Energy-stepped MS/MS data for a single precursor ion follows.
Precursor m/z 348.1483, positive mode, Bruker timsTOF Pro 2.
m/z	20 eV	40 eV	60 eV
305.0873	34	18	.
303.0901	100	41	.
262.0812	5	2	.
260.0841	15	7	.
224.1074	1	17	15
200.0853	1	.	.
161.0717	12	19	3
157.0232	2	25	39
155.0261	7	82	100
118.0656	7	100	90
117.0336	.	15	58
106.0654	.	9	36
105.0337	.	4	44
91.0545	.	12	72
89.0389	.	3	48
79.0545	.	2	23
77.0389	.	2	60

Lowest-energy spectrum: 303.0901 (C16H16ClN2O2+) on top. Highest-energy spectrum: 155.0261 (C8H8ClO+) on top.
Question: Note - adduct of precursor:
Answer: [M+H]+
Question: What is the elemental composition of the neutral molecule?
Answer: C18H22ClN3O2
Question: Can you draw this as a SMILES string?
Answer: COc1ccc(CNc2cc(C(N)=O)ccc2CN(C)C)cc1Cl
